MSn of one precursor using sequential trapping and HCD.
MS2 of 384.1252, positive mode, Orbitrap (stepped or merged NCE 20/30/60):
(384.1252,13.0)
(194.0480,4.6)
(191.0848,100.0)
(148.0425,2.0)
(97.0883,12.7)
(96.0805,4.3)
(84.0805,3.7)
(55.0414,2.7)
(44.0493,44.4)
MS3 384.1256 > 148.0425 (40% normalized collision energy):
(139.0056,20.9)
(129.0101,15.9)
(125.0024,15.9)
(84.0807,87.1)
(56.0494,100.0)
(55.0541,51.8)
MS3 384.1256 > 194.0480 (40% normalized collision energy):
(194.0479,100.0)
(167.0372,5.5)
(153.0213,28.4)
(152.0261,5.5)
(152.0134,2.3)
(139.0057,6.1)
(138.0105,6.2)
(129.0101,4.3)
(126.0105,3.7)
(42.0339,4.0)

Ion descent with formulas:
C16H23ClN5O2S+ -(C11H13ClN4)-> C5H10NO2S+
C16H23ClN5O2S+ -(C7H14N2O2S)-> C9H9ClN3+
Adduct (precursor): [M+H]+. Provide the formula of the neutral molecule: C16H22ClN5O2S. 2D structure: CNS(=O)(=O)C1CCN(Cc2nnc(-c3ccc(Cl)cc3)n2C)CC1.
